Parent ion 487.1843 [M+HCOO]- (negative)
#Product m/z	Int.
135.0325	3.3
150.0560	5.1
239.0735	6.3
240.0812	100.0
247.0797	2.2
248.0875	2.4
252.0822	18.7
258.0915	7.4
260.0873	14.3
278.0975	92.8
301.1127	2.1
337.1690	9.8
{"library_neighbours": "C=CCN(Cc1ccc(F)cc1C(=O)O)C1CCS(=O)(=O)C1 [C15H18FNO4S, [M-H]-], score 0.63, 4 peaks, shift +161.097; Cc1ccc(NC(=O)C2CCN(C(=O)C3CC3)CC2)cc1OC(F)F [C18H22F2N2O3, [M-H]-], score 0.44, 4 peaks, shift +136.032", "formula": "C25H25F3N2O2", "class": "Harmala alkaloids", "smiles": "CC1Cc2c([nH]c3ccccc23)C(c2c(F)cc(C=CC(=O)O)cc2F)N1CC(C)(C)F", "instrument": "Orbitrap ID-X", "collision_energy": "NCE 60"}
